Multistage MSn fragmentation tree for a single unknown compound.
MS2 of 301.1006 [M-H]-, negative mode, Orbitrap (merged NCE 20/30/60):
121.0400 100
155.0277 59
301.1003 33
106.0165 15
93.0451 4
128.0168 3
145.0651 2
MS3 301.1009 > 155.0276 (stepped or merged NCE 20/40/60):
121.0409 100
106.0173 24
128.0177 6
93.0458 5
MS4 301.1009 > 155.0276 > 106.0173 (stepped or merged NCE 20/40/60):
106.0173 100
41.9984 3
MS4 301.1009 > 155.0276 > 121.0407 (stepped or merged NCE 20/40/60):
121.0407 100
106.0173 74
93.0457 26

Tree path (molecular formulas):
C16H17N2O2S- -(C10H10O)-> C6H7N2OS- -(H2S)-> C6H5N2O-
1. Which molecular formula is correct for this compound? C16H18N2O2S
2. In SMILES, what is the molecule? CNC(=O)c1ccsc1NC(=O)Cc1ccc(C)cc1C
